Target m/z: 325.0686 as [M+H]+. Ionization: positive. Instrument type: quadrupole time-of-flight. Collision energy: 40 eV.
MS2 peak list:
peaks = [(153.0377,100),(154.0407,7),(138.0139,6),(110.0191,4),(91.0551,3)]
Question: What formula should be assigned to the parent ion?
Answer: C14H17N2O3S2+
Question: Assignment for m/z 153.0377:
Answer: C8H9OS+
Question: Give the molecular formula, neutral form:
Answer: C14H16N2O3S2
Question: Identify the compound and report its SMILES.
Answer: CCc1sc(C(=O)NCc2nc(C(=O)O)c(C)s2)cc1C
